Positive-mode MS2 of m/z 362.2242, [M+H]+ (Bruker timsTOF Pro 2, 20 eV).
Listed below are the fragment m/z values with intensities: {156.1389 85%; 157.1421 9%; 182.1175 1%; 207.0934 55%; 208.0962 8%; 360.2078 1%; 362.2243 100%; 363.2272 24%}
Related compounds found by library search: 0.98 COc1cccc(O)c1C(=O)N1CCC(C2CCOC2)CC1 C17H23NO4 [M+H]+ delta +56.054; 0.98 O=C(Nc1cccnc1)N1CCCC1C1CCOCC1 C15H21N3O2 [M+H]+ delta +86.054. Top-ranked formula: C20H28FN3O2. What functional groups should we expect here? methoxy, aniline nitrogen, urea, benzene ring, pyrrolidine, aryl fluoride. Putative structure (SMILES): COCC1(C2CCC2)CN(C(=O)NC2CCN(c3ccc(F)cc3)C2)C1.
